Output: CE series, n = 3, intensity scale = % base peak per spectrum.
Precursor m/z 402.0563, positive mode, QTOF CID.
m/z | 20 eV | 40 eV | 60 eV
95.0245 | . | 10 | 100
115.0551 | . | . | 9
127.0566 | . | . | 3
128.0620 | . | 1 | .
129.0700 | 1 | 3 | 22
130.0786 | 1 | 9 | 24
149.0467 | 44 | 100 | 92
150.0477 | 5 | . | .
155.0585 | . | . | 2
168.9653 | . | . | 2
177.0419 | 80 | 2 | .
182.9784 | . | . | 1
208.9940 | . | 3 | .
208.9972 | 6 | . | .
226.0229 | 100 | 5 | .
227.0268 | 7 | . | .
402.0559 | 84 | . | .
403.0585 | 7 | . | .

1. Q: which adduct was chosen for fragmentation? [M+H]+
2. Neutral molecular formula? C17H16BrN5O2
3. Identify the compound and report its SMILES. O=C(Cn1ncn2nccc2c1=O)N1CCCC1c1ccccc1Br
4. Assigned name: 5-{2-[2-(2-bromophenyl)pyrrolidin-1-yl]-2-oxoethyl}-4H,5H-pyrazolo[1,5-d][1,2,4]triazin-4-one
